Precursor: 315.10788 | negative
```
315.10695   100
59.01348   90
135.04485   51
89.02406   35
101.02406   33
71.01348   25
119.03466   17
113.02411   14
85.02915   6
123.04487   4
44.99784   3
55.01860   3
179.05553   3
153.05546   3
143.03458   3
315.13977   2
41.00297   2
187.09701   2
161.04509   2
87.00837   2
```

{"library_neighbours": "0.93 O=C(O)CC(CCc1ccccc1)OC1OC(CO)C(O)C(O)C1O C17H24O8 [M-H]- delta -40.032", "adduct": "[M-H]-", "formula": "C14H20O8", "precursor_ion": "C14H19O8-", "fragments": "135.04485 C8H7O2-, 119.03466 C4H7O4-, 113.02411 C5H5O3-, 101.02406 C4H5O3-, 89.02406 C3H5O3-, 85.02915 C4H5O2-, 71.01348 C3H3O2-, 59.01348 C2H3O2-", "class": "Carbohydrates and carbohydrate conjugates", "smiles": "O1C(CO)C(O)C(O)C(O)C1OCCc1ccc(O)c(O)c1", "name": "dopaol beta-D-glucoside", "reported_from": "Sargentodoxa cuneata, Marchantia polymorpha, Aconitum napellus, Syringa reticulata and 3 more", "instrument": "Orbitrap ID-X", "collision_energy": "stepped or merged NCE 20/30/60"}
